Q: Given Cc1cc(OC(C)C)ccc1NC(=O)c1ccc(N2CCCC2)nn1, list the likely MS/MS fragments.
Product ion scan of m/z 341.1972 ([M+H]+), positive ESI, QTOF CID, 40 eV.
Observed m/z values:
120.081 <208>
122.062 <498>
150.103 <169>
176.083 <818>
254.129 <161>
299.151 <999>
341.199 <514>
Collision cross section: 199.5
